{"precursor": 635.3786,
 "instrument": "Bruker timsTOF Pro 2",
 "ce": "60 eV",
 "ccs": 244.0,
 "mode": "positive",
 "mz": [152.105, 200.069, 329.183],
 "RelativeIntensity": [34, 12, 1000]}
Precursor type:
[2M+Na]+
Formula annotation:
C17H26N2O3
Which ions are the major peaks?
329.183 C17H26N2NaO3+, 152.105 C7H15NNaO+
Candidate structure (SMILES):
CCOc1ccccc1CNC(=O)N1CCCC(OC)CC1
